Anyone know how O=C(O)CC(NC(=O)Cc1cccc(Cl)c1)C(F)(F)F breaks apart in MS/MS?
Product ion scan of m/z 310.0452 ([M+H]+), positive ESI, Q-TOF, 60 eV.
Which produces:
#	m/z	Relative
1	89.039	17
2	98.022	8
3	99.001	12
4	125.016	100
